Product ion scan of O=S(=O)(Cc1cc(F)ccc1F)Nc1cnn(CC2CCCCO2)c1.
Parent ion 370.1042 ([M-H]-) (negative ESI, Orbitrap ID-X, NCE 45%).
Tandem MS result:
61.9700:15 61.9877:4 63.9618:100 79.9567:11 113.0202:12 176.0621:21 243.0674:12 302.1300:8
